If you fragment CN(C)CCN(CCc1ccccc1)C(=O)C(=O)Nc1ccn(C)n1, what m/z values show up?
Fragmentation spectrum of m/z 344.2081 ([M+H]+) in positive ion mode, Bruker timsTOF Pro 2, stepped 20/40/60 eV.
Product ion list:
mz: [77.0390, 79.0546, 103.0547, 105.0704, 124.0510, 219.1499, 299.1510, 344.2089]
intensity: [10, 11, 10, 100, 9, 16, 71, 39]
label: ["C6H5+", "C6H7+", "C8H7+", "C8H9+", "C5H6N3O+", "C13H19N2O+", "C16H19N4O2+", "C18H26N5O2+"]
Ion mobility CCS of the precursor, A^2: 184.3
